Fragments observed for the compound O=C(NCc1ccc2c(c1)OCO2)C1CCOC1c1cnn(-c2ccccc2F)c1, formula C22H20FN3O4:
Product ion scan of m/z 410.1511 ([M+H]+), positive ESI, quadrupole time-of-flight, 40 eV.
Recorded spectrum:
# MINOR, up to 5%
175.067 [C10H8FN2+]; 191.062 [C10H8FN2O+]; 259.088 [C14H12FN2O2+]
# MODERATE, 5 to 30%
215.099 [C13H12FN2+]; 233.110 [C13H14FN2O+]; 410.153 [C22H21FN3O4+]
# MAJOR, over 30%
135.045
